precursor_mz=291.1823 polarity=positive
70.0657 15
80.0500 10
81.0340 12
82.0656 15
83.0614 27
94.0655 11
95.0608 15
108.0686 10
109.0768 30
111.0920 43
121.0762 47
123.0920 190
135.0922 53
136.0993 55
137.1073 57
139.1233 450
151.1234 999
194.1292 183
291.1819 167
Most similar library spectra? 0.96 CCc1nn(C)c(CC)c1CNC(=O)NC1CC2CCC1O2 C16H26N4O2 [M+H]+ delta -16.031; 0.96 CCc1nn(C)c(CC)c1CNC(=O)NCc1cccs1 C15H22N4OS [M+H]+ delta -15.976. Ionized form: [M+H]+. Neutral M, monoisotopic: 290.1743. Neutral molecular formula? C15H22N4O2. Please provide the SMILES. N(Cc1c(CC)nn(C)c1CC)C(=O)NCc1ccco1. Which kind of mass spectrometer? Bruker timsTOF Pro 2. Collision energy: stepped 20/40/60 eV. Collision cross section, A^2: 172.3.
